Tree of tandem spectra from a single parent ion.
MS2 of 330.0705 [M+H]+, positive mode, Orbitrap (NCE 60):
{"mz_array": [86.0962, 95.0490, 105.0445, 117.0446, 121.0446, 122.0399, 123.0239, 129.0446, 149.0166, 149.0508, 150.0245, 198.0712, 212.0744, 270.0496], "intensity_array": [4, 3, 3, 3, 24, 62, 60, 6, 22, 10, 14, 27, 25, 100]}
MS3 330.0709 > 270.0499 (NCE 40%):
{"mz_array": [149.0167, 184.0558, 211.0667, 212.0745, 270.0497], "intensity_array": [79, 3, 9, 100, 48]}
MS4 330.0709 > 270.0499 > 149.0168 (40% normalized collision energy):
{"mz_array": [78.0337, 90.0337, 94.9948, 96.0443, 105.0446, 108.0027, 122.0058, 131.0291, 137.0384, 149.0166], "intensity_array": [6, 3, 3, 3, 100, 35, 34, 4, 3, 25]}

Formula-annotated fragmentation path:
C16H13FN3O2S+ -(C2H4O2)-> C14H9FN3S+
Question: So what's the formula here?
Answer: C16H12FN3O2S
Question: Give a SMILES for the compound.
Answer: c1ccccc1-n1c(SCC(=O)O)nnc1-c1ccc(F)cc1
